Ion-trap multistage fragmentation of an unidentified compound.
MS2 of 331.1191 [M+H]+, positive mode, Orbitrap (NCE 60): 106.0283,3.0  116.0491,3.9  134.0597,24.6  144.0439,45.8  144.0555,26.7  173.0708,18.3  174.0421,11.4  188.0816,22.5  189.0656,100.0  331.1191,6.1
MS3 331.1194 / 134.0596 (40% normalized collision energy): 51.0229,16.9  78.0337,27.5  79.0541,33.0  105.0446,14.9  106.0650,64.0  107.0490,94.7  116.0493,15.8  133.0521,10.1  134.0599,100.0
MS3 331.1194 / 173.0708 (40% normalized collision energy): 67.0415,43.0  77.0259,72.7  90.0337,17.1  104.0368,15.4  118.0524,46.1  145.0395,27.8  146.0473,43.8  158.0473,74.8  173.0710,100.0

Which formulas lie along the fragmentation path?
C19H15N4O2+, minus C11H7N3O gives C8H8NO+
{"formula": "C19H14N4O2", "smiles": "c1cc(-c2nc(-c3ccc4oc(CC)nc4c3)no2)c2cc[nH]c2c1"}
